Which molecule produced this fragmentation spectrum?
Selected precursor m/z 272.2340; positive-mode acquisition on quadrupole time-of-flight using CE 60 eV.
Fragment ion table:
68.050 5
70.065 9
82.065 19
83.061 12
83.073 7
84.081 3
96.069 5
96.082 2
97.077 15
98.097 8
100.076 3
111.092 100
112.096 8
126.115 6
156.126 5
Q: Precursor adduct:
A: [M+H]+
Q: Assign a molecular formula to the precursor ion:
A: C14H30N3O2+
Q: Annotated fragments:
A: 126.115 C7H14N2+, 111.092 C6H11N2+, 98.097 C6H12N+, 97.077 C5H9N2+, 83.073 C5H9N+, 83.061 C4H7N2+, 82.065 C5H8N+, 70.065 C4H8N+
Q: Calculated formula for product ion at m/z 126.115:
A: C7H14N2+
Q: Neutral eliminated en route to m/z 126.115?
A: C7H16NO2
Q: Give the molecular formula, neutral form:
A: C14H29N3O2
Q: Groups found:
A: amide; methoxy; tertiary amine; piperazine
Q: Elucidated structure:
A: CCC1CN(CCC(=O)N(C)C)CCN1CCOC
Q: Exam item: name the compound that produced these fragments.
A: 3-[3-ethyl-4-(2-methoxyethyl)piperazin-1-yl]-N,N-dimethylpropanamide
